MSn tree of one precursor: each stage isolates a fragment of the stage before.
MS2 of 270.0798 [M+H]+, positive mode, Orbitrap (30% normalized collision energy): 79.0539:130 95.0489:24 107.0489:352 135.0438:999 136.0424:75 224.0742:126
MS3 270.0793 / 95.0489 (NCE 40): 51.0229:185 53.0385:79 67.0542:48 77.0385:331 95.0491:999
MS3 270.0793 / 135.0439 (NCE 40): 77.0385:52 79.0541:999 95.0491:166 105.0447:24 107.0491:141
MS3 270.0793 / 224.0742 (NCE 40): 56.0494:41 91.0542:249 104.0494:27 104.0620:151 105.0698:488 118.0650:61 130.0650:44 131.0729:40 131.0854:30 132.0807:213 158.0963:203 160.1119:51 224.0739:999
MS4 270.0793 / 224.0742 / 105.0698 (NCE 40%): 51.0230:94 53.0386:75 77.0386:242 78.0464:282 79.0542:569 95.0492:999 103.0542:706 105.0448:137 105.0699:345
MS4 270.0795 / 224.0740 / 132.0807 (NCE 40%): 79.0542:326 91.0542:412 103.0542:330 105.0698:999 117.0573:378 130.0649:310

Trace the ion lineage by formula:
C12H16NO4S+, minus C4H9NO2S gives C8H7O2+
C12H16NO4S+, minus CH2O2 gives C11H14NO2S+, minus C2H4O2S gives C9H10N+
Formula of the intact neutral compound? C12H15NO4S
Please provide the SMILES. O=C(O)C(c1ccccc1)N1CCS(=O)(=O)CC1
